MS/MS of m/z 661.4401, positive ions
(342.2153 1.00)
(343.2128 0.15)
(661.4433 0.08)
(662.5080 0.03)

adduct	[2M+Na]+
formula	C18H29N3O2
fragments	342.2153 C18H29N3NaO2+
rdbe	6
instrument	Bruker timsTOF Pro 2
collision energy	20 eV
ccs	272.3
